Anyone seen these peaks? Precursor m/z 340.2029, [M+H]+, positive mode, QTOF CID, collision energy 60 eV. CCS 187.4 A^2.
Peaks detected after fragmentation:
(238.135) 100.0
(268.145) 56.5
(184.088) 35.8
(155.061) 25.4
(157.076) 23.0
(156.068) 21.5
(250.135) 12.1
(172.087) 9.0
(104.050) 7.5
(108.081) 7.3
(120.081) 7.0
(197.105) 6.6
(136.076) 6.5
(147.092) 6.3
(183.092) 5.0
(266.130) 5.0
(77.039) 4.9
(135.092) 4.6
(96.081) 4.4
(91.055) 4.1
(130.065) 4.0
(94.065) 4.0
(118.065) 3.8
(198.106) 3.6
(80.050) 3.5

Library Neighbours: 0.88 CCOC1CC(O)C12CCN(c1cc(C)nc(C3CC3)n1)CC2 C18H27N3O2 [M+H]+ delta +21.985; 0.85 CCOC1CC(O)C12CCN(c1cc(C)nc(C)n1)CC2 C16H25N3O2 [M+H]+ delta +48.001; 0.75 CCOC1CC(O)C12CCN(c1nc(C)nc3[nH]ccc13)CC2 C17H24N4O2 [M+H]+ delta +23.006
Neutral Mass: 339.1947
Candidate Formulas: C20H25N3O2 (+2.8 ppm), C15H31FNO4P (-5.5 ppm), C16H31ClFNO3 (-6.0 ppm), C15H25F4N3O (+6.6 ppm), C14H30ClN3O4 (+9.3 ppm); 29 CHNOPSFCl formulas within 10 ppm
Formula: C20H25N3O2
Smiles: c1(-c2nccc(N3CCC4(CC3)C(O)CC4OCC)n2)ccccc1
Name: 3-ethoxy-7-(2-phenylpyrimidin-4-yl)-7-azaspiro[3.5]nonan-1-ol
